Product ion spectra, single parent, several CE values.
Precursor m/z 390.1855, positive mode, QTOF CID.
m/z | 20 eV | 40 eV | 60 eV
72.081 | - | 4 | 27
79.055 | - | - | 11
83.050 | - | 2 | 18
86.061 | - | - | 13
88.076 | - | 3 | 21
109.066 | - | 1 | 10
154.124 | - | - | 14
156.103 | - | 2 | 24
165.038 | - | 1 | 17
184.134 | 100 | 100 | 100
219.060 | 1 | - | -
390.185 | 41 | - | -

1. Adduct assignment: [M+H]+
2. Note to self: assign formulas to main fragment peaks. 184.134 C10H18NO2+, 156.103 C8H14NO2+, 154.124 C9H16NO+, 109.066 C7H9O+, 88.076 C4H10NO+, 86.061 C4H8NO+, 83.050 C5H7O+, 79.055 C6H7+
3. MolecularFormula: C20H27N3O3S
4. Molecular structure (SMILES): c1c(-c2nnc(CN3CCOCC4(CCOCC4)C3)o2)sc2c1CCCC2
